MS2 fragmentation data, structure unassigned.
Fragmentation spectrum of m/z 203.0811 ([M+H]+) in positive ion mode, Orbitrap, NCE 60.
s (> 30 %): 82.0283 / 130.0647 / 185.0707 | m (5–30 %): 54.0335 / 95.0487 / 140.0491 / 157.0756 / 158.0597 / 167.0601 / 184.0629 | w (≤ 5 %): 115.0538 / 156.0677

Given [M+H]+, one obtains M = 203.0811 - 1.0073 = 202.0738 Da.
A 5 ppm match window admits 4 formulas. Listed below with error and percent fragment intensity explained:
C8H14ClF3 +1.0 ppm, 0%
C11H10N2O2 -2.0 ppm, 97%
C6H11ClN6 +2.2 ppm, 4%
C11H10N2O2 explains m/z 185.0707 as C11H9N2O+, a fragment for which C6H11ClN6 has no subformula.
Fragment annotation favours C11H10N2O2, with a -2.0 ppm error and RDBE of 8.
Given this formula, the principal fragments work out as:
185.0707 C11H9N2O+, loss of water (H2O)
184.0629 C11H8N2O+, loss of H3O
167.0601 C11H7N2+, loss of two waters (H4O2)
158.0597 C10H8NO+, loss of CH3NO
157.0756 C10H9N2+, loss of CH2O2
156.0677 C10H8N2+, loss of CH3O2
Q: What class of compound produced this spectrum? Organoheterocyclic compounds > Diazanaphthalenes > Benzodiazines
Identification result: Vasicinone (C11H10N2O2) with SMILES O=c1c2ccccc2nc2n1CCC2O.
